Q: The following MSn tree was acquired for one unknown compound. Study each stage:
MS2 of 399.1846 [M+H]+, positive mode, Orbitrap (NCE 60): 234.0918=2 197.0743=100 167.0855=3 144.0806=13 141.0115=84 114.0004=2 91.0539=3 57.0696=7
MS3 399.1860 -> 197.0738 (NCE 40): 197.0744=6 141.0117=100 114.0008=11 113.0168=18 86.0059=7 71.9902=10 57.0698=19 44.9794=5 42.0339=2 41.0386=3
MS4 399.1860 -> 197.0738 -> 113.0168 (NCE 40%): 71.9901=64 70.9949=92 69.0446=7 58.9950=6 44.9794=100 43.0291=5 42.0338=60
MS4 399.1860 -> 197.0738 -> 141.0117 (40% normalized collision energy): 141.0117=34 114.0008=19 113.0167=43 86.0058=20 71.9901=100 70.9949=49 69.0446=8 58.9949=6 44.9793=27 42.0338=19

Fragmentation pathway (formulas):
C21H27N4O2S+ -(C12H14N2O)-> C9H13N2OS+ -(C5H8O)-> C4H5N2S+
C21H27N4O2S+ -(C12H14N2O)-> C9H13N2OS+ -(C4H8)-> C5H5N2OS+
Question: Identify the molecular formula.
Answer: C21H26N4O2S
Question: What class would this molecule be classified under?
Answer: Organoheterocyclic compounds > Indoles and derivatives > Indoles
Question: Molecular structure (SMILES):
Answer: CC(=O)N(CC(C)C)c1nc(C)c(C(=O)NCCc2c[nH]c3ccccc23)s1
